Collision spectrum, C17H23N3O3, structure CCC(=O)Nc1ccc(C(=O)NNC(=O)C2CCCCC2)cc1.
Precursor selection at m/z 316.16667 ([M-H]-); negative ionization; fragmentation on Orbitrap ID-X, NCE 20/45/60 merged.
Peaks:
41.99798:181, 92.04985:47, 127.07567:25, 148.07595:264, 167.08165:26, 191.08164:88, 206.09241:227, 316.16634:999
